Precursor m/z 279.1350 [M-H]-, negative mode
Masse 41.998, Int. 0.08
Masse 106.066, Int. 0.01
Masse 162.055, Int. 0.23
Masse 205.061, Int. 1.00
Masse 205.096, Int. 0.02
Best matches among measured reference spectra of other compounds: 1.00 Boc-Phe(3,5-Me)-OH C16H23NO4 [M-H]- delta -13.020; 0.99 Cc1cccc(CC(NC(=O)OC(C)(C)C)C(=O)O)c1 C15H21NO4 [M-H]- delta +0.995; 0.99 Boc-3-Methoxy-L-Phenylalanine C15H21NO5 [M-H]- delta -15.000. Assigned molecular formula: C14H20N2O4. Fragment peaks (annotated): 41.998 CNO-. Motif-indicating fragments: 41.998 = cyanate. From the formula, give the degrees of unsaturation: 6. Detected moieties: carboxylic acid; aniline nitrogen; carbamate; benzene ring. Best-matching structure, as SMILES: CC(C)(C)OC(=O)NC(Cc1cccc(N)c1)C(=O)O. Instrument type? Orbitrap ID-X. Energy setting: 20% (normalized).
